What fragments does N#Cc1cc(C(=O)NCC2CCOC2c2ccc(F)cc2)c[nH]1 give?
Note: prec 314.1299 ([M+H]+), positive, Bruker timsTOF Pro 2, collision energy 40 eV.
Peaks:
    m/z (Th)     Int. (%)          Ion
     119.024          100     C6H3N2O+
     146.053           25      C10H7F+
     161.077           10     C11H10F+
     133.045            4       C9H6F+
      91.029            3      C5H3N2+
     109.045            2       C7H6F+
Ion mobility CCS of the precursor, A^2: 180.0
